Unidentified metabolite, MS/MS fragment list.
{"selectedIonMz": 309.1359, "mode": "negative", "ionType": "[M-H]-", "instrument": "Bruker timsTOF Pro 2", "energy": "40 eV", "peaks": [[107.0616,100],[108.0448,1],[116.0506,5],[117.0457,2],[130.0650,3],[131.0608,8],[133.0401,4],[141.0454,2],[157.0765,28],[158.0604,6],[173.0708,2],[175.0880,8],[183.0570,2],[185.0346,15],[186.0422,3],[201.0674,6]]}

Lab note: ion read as [M-H]-, so M = 309.1359 + 1.0073 = 310.1432 Da.
Within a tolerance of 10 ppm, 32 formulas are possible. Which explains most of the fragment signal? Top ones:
C17H18N4O2 +0.6 ppm, 100%
C10H18N10S -1.6 ppm, 100%
C14H19FN4O3 -3.0 ppm, 92%
C12H19ClN8 +3.4 ppm, 100%
C10H15FN10O +5.6 ppm, 97%
No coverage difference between C17H18N4O2 and C10H18N10S was observed; formula = C17H18N4O2 (+0.6 ppm, RDBE 11).
Here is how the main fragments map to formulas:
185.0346 C10H5N2O2-, loss of C7H12N2
175.0880 C10H11N2O-, loss of C7H6N2O
157.0765 C10H9N2-, loss of C7H8N2O2
131.0608 C8H7N2-, loss of C9H10N2O2
107.0616 C6H7N2-, loss of C11H10N2O2
It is (1R,2R)-N1,N2-bis(3-methylpyridin-4-yl)cyclopropane-1,2-dicarboxamide, C17H18N4O2; SMILES string Cc1cnccc1NC(=O)C1CC1C(=O)Nc1ccncc1C.
